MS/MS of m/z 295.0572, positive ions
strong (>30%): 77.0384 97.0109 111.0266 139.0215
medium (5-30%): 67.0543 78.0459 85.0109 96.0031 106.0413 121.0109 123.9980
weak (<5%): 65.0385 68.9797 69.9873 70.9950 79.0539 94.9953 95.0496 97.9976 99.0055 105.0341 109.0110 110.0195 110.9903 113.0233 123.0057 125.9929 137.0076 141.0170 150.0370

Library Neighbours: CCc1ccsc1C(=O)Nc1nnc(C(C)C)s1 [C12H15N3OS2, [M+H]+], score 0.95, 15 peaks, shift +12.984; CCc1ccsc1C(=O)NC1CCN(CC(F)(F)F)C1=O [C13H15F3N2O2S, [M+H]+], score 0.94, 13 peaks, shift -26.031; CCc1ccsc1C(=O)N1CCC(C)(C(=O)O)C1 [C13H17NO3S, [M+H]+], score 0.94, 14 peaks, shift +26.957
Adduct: [M+H]+
Formula: C13H14N2O2S2
Fragments: 139.0215 C7H7OS+; 121.0109 C7H5S+; 111.0266 C6H7S+; 97.0109 C5H5S+; 96.0031 C5H4S+
Groups: amide, thiophene, thiazole
Name: 3-ethyl-N-{4H,6H,7H-pyrano[4,3-d][1,3]thiazol-2-yl}thiophene-2-carboxamide
Smiles: CCc1ccsc1C(=O)Nc1nc2c(s1)COCC2
Instrument: Bruker timsTOF Pro 2
Collision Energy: 60 eV
Ccs: 168.5
